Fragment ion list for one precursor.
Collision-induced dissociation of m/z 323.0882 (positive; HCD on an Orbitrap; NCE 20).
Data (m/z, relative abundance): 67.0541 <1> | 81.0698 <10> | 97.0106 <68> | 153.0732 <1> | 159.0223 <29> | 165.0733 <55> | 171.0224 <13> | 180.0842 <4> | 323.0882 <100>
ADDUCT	[M+H]+
NEUTRAL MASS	322.0810
PRECURSOR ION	C15H19N2O2S2+
FORMULA	C15H18N2O2S2
GROUPS	sulfonamide; pyridine; thiophene
SMILES	O=S(=O)(NCC1(c2ccsc2)CCCC1)c1cccnc1
